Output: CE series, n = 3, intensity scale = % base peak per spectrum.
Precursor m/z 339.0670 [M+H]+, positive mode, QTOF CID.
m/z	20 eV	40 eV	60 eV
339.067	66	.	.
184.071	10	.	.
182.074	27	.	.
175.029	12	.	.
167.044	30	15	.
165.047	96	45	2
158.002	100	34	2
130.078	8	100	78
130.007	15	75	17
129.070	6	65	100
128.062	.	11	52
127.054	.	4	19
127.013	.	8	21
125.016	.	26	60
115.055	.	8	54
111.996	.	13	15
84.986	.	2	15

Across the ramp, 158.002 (C4H4N3O2S+) is the base peak at the low end and 129.070 (C10H9+) at the high end.
fragments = 182.074 C10H13ClN+, 165.047 C10H10Cl+, 158.002 C4H4N3O2S+, 130.078 C10H10+, 130.007 C3H4N3OS+, 129.070 C10H9+, 128.062 C10H8+, 127.054 C10H7+
formula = C14H15ClN4O2S
smiles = O=C(CSc1n[nH]c(=O)[nH]1)NC1CC(c2cccc(Cl)c2)C1
